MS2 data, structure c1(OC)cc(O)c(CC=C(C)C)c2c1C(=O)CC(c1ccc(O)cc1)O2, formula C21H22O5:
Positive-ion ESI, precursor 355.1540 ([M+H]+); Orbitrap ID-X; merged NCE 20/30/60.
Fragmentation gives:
107.0490;0.055 [C7H7O+] | 131.0338;0.033 | 151.0390;0.055 [C8H7O3+] | 179.0341;1.000 [C9H7O4+] | 197.0447;0.165 | 235.0970;0.098 [C13H15O4+] | 299.0919;0.247 [C17H15O5+] | 355.1542;0.127 [C21H23O5+]
